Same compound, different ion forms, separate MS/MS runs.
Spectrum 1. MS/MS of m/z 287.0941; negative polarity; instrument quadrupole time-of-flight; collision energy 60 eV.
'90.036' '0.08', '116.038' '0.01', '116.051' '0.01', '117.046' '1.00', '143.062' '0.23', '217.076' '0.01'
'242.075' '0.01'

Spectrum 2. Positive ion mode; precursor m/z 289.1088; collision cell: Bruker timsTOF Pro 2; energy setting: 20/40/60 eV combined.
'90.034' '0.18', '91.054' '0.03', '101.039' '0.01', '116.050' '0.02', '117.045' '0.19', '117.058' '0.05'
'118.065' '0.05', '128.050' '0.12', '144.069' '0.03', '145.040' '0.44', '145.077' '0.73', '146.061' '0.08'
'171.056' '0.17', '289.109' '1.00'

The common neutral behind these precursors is 288.1014 from 287.0941 as [M-H]-, 288.1015 from 289.1088 as [M+H]+.
FORMULA	C17H12N4O
FRAGMENTS	from the [M+H]+ precursor, 171.056 C10H7N2O+; 145.077 C9H9N2+; 145.040 C8H5N2O+; 128.050 C9H6N+; 117.045 C7H5N2+
NAME	N-(quinolin-6-yl)-1H-indazole-7-carboxamide
SMILES	O=C(Nc1ccc2ncccc2c1)c1cccc2cn[nH]c12
